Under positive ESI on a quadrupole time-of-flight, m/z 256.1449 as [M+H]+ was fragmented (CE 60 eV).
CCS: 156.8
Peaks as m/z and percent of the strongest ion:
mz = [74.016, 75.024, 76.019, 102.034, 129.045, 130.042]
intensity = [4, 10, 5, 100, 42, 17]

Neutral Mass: 255.1372
Fragments: 129.045 C8H5N2+
Formula: C15H17N3O
Rdbe: 9
Name: 2-(4-methylpiperidine-1-carbonyl)quinoxaline
Smiles: CC1CCN(C(=O)c2cnc3ccccc3n2)CC1
